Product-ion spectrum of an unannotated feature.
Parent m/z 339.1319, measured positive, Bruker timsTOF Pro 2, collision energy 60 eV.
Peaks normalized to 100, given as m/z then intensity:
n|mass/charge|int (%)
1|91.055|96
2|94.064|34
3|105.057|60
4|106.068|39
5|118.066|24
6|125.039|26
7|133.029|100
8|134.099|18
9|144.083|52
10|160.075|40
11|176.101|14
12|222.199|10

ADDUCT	[M+Na]+
FORMULA	C17H20N2O4
GROUPS	amide; benzene ring
SMILES	CCC1CN(C(=O)COCc2cc(C)on2)c2ccccc2O1
